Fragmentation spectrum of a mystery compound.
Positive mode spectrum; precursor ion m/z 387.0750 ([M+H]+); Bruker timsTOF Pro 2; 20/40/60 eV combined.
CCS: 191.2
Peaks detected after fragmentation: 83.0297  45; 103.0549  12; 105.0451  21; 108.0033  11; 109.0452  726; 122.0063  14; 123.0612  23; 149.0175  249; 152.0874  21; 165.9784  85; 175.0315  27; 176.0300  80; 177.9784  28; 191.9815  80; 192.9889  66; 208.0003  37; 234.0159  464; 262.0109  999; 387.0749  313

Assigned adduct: [M+H]+. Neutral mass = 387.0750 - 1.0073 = 386.0677 Da.
Mass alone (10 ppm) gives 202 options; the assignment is C18H15FN4OS2, error +1.5 ppm, RDBE 13.
Subformula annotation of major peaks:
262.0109 C11H8N3OS2+, loss of C7H8FN
234.0159 C10H8N3S2+, loss of C8H8FNO
208.0003 C8H6N3S2+, loss of C10H10FNO
109.0452 C7H6F+, loss of C11H10N4OS2; fluorobenzyl
Fragment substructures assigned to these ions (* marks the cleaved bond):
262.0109 *C(=O)C(C)Sc1nnc2sc3ccccc3n12
234.0159 *C(C)Sc1nnc2sc3ccccc3n12
208.0003 *Sc1nnc2sc3ccccc3n12
109.0452 *Cc1ccc(F)cc1
The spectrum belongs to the C18H15FN4OS2 compound CC(Sc1nnc2sc3ccccc3n12)C(=O)NCc1ccc(F)cc1.
